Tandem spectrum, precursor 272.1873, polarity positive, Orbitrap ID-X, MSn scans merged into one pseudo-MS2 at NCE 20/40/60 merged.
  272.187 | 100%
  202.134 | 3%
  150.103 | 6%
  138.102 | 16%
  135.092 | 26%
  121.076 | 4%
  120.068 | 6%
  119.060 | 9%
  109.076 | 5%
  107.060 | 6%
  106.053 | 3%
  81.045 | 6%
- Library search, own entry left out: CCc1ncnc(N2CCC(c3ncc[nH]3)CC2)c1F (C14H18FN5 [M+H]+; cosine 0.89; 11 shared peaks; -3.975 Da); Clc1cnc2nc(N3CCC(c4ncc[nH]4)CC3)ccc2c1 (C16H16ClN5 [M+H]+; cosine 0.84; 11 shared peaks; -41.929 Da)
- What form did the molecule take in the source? [M+H]+
- Neutral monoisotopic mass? 271.1797
- Possible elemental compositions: C15H21N5 (+1.2 ppm), C12H22FN5O (-3.0 ppm)
- Empirical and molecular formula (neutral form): C15H21N5
- Major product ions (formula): 150.103 C8H12N3+; 138.102 C7H12N3+; 135.092 C8H11N2+; 120.068 C7H8N2+; 119.060 C7H7N2+; 109.076 C6H9N2+; 107.060 C6H7N2+; 81.045 C4H5N2+
- Please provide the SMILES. CCc1cc(N2CCC(c3ncc[nH]3)CC2)nc(C)n1
- Compound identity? 4-ethyl-6-[4-(1H-imidazol-2-yl)piperidin-1-yl]-2-methylpyrimidine
